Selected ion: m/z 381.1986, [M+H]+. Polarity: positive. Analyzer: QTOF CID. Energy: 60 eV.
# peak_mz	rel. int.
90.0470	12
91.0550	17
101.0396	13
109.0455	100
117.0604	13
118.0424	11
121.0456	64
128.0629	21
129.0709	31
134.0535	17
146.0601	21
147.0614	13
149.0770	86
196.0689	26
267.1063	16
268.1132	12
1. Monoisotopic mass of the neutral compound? 380.1900
2. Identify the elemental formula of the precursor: C23H26FN2O2+
3. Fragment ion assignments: 149.0770 C10H10F+; 121.0456 C8H6F+; 109.0455 C7H6F+
4. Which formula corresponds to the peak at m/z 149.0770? C10H10F+
5. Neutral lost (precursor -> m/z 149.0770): C13H16N2O2
6. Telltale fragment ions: 109.0455 = fluorobenzyl
7. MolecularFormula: C23H25FN2O2
8. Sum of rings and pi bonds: 12
9. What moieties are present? amide, benzene ring, aryl fluoride
10. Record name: N-cyclopropyl-4-({1-[1-(3-fluorophenyl)cyclobutyl]-N-methylformamido}methyl)benzamide
11. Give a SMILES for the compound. C1CCC1(C(=O)N(C)Cc1ccc(C(=O)NC2CC2)cc1)c1cccc(F)c1
